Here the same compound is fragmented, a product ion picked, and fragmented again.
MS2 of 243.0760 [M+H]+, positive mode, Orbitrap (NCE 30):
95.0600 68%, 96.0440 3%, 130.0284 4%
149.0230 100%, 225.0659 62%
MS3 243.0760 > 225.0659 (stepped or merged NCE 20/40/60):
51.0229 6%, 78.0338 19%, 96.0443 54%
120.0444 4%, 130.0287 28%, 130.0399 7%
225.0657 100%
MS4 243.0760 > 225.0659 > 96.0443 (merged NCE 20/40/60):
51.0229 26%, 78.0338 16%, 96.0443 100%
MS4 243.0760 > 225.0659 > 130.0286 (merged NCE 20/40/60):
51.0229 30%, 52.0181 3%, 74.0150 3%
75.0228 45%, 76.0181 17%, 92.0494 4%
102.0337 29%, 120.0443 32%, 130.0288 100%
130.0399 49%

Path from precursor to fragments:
C13H11N2O3+ -(H2O)-> C13H9N2O2+ -(C5H5NO)-> C8H4NO+
1. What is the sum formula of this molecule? C13H10N2O3
2. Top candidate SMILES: O=C(O)c1ccccc1C(=O)Nc1ccccn1
3. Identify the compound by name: 2-[(pyridin-2-yl)carbamoyl]benzoic acid
